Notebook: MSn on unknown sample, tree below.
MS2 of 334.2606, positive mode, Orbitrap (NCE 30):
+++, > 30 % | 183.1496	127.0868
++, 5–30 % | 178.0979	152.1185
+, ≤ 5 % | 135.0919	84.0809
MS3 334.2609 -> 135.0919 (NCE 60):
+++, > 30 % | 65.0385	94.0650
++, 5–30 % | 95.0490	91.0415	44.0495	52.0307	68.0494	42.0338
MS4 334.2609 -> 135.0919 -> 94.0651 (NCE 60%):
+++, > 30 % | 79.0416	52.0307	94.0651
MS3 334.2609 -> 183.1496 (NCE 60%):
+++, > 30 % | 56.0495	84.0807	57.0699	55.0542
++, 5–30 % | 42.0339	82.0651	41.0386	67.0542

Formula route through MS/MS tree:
C18H32N5O+ -(C10H21N3O)-> C8H11N2+ -(C2H3N)-> C6H8N+
C18H32N5O+ -(C8H13N3)-> C10H19N2O+
ADDUCT: [M+H]+
FORMULA: C18H31N5O
SMILES: C1CC(NC(=O)NCc2cccc(N(C)C)n2)CCN1C(C)(C)C
